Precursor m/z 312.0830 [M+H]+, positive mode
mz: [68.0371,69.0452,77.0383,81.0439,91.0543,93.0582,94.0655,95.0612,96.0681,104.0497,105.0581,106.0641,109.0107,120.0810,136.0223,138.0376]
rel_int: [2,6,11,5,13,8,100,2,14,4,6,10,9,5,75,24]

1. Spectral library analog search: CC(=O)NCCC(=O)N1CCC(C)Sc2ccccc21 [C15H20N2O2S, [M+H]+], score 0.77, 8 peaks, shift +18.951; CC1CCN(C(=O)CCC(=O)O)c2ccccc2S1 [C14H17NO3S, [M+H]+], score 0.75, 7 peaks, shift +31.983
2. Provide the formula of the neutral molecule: C13H17N3O2S2
3. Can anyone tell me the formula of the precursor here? C13H18N3O2S2+
4. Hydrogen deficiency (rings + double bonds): 7
5. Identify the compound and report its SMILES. CCn1cc(S(=O)(=O)N(C)c2ccccc2SC)cn1
6. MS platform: Bruker timsTOF Pro 2
7. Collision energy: 60 eV
8. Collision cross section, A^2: 168.5
